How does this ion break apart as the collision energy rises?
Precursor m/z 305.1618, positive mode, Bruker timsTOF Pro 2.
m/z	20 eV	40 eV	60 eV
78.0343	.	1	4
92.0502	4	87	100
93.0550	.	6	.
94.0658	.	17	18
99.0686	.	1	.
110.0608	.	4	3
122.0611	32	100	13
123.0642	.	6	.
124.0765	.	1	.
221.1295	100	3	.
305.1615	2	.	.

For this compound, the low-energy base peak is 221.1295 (C12H17N2O2+) and the high-energy base peak is 92.0502 (C6H6N+).
{"adduct": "[M+H]+", "fragments": "221.1295 C12H17N2O2+; 122.0611 C7H8NO+; 94.0658 C6H8N+; 92.0502 C6H6N+", "formula": "C15H20N4O3", "name": "(2R,3S)-4-[(2-methoxypyridin-3-yl)methyl]-2-methyl-3-(3-methyl-1,2,4-oxadiazol-5-yl)morpholine", "smiles": "COc1ncccc1CN1CCOC(C)C1c1nc(C)no1"}
